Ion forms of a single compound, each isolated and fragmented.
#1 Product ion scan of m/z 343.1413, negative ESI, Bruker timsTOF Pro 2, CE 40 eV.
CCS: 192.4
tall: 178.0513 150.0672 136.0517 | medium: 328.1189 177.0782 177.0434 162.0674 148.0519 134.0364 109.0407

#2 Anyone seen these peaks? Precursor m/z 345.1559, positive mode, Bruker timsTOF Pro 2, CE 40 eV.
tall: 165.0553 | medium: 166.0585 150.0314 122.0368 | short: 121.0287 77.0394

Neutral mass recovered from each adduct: 344.1486 from 343.1413 as [M-H]-, 344.1486 from 345.1559 as [M+H]+.
Question: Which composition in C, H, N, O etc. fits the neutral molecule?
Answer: C17H20N4O4
Question: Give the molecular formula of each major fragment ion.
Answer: from the [M-H]- precursor, 178.0513 C9H8NO3-; 177.0434 C7H5N4O2-; 162.0674 C8H8N3O-; 150.0672 C7H8N3O-; 136.0517 C6H6N3O-
Question: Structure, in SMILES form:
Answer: COc1cccc(C(=O)N2CCN(c3cc(O)ncn3)CC2)c1OC
